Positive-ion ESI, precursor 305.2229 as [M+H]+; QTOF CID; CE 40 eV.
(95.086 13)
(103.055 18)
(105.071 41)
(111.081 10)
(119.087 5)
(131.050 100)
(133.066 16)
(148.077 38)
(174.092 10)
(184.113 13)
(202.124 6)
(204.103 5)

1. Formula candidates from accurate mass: C18H28N2O2 (+1.8 ppm), C15H29FN2O3 (-2.0 ppm), C16H27F3N2 (+9.8 ppm); 9 CHNOPSFCl formulas within 10 ppm
2. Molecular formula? C18H28N2O2
3. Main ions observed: 148.077 C9H10NO+; 131.050 C9H7O+; 105.071 C8H9+
4. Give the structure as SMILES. C1(C)(C)CC(NC(=O)c2ccc(CCN(C)C)cc2)CCO1
